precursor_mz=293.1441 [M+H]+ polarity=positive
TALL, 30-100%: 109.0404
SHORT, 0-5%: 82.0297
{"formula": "C14H20N4OS", "fragments": "109.0404 C5H5N2O+", "smiles": "Cc1csc(CNC(=O)c2cnn(C(C)(C)C)c2C)n1", "instrument": "Bruker timsTOF Pro 2", "collision_energy": "60 eV", "ccs": "173.7"}
